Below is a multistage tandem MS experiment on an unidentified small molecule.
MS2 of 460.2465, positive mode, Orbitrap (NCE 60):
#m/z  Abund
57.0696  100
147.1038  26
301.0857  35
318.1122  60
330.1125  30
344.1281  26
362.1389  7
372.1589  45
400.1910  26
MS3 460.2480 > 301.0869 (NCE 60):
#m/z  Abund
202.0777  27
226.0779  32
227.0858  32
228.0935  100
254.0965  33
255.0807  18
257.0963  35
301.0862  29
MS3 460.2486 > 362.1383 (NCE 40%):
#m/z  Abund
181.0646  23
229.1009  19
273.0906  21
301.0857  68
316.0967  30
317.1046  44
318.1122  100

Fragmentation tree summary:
C29H34NO4+ -(C9H21NO)-> C20H13O3+
C29H34NO4+ -(C7H14)-> C22H20NO4+
1. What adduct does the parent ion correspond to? [M+H]+
2. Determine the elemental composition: C29H33NO4
3. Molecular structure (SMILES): CC(C)(C)c1cc(-c2cc(-c3ccc(C(=O)O)cc3)ccc2OCCO)ccc1N1CCCC1
4. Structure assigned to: Trifarotene
